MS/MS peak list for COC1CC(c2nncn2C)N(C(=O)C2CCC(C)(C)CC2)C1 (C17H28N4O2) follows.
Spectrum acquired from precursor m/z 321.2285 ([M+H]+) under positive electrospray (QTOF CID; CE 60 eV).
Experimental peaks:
over 30% at m/z 84.056 [C3H6N3+].
5 to 30% at m/z 68.050 [C4H6N+], 100.076 [C5H10NO+].
up to 5% at m/z 69.070 [C5H9+], 111.117 [C8H15+].
